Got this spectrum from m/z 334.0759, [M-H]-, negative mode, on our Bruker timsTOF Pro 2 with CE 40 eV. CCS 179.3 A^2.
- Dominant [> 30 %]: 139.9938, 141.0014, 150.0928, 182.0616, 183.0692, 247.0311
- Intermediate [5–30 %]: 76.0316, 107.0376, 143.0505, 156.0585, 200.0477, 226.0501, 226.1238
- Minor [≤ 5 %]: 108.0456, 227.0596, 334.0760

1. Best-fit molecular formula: C16H17NO5S
2. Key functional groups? carboxylic acid, aniline nitrogen, sulfonamide, benzene ring
3. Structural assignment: CCCOc1cccc(NS(=O)(=O)c2ccc(C(=O)O)cc2)c1
